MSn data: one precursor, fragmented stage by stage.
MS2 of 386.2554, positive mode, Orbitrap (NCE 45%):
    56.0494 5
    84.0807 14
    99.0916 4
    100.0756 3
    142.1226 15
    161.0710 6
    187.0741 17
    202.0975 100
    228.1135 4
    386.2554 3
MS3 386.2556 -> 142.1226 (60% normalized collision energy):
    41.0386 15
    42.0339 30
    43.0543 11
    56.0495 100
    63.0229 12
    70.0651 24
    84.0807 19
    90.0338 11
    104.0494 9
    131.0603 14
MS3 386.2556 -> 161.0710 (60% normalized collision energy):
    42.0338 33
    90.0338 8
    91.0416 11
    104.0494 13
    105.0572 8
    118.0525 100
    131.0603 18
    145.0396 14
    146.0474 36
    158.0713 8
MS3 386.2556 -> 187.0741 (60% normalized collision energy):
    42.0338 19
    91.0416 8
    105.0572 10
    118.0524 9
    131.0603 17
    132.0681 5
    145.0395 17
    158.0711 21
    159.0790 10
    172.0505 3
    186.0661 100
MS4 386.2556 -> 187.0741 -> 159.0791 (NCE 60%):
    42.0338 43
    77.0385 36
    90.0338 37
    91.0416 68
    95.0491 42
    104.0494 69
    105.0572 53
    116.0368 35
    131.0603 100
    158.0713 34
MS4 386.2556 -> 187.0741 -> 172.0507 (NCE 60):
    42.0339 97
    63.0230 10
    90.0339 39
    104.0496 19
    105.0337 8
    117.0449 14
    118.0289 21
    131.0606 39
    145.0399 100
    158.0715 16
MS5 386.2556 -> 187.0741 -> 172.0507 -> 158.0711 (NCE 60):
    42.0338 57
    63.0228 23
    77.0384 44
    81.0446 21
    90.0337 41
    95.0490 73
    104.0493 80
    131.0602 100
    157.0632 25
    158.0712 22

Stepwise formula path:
C21H32N5O2+ -(C13H16N4O)-> C8H16NO+
C21H32N5O2+ -(C12H23N3O)-> C9H9N2O+
C21H32N5O2+ -(C11H23N2O)-> C10H9N3O+ -(CO)-> C9H9N3+
C21H32N5O2+ -(C11H23N2O)-> C10H9N3O+ -(CH3)-> C9H6N3O+
1. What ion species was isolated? [M+H]+
2. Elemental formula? C21H31N5O2
3. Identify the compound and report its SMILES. COc1cccc2ncnc(N3CCN(CC4CN(C(C)C)CCO4)CC3)c12
